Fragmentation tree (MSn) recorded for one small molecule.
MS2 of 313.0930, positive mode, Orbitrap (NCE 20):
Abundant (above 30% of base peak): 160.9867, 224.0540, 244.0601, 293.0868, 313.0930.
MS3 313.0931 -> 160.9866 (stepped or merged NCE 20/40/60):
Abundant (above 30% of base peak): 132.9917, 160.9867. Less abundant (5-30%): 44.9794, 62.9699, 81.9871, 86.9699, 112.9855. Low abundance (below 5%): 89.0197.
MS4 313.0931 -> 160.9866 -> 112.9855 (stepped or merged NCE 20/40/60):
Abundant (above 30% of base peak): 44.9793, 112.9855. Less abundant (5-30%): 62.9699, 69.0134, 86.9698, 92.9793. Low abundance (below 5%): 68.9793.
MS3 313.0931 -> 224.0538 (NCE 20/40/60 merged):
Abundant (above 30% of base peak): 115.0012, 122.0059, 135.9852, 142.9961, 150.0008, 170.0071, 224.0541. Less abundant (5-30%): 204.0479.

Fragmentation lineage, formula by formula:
C13H15F2N4OS+ -(C7H12N4)-> C6H3F2OS+ -(CHFO)-> C5H2FS+
C13H15F2N4OS+ -(C2H4FN3)-> C11H11FNOS+
- How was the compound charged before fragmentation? [M+H]+
- Suggest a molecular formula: C13H14F2N4OS
- Structure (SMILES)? O=C(c1ccsc1C(F)F)N1CCCC(n2cncn2)C1
